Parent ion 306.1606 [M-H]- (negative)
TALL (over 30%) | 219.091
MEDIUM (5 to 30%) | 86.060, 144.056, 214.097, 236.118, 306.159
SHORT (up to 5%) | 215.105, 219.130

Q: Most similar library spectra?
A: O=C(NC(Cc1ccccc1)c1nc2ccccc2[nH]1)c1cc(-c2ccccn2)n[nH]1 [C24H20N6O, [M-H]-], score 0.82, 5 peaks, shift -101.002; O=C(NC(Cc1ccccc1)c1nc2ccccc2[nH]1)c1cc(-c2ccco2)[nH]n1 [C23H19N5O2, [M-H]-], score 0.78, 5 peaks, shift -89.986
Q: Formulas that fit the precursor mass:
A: C9H19F2N9O (-0.6 ppm), C19H21N3O (-1.9 ppm), C14H21F4N3 (+2.3 ppm), C11H23ClFN7 (-2.8 ppm), C12H18FN9 (+3.1 ppm); 7 CHNOPSFCl formulas within 5 ppm
Q: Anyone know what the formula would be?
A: C19H21N3O
Q: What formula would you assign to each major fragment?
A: 236.118 C15H14N3-; 219.091 C15H11N2-; 214.097 C12H12N3O-; 144.056 C8H6N3-; 86.060 C4H8NO-
Q: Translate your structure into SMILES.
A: CC(C)C(=O)NC(Cc1ccccc1)c1nc2ccccc2[nH]1
Q: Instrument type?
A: Orbitrap ID-X
Q: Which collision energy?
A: NCE 30
